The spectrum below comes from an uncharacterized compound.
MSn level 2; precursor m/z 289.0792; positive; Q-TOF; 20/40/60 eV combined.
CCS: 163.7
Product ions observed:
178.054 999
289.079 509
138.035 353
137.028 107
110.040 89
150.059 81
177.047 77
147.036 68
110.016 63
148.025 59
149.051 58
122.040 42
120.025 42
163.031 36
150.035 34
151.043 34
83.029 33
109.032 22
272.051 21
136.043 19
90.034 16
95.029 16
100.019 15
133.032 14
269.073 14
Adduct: [M+H]+
Neutral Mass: 288.0710
Precursor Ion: C15H11F2N2O2+
Fragments: 178.054 C9H7FN2O+; 150.059 C8H7FN2+; 149.051 C8H6FN2+; 147.036 C8H4FN2+; 110.016 C6H3FO+
Formula: C15H10F2N2O2
Rdbe: 11
Groups: benzene ring; pyrimidine; aryl fluoride
Smiles: O=c1[nH]c(COc2ccc(F)cc2)nc2cc(F)ccc12
